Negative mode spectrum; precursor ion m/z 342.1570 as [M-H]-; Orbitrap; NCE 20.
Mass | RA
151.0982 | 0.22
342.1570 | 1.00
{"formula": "C17H21N5O3", "smiles": "CCNc1cc(NCCNC(=O)c2ccc3c(c2)OCO3)nc(C)n1"}
